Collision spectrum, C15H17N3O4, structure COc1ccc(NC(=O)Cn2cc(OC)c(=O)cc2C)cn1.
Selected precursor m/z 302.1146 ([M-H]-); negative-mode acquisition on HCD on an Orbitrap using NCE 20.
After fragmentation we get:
108.032 / 0.123 (C5H4N2O-), 123.056 / 0.240 (C6H7N2O-), 138.055 / 0.101 (C7H8NO2-), 178.050 / 1.000 (C9H8NO3-), 229.085 / 0.056 (C12H11N3O2-), 244.108 / 0.330 (C13H14N3O2-), 302.115 / 0.127 (C15H16N3O4-)
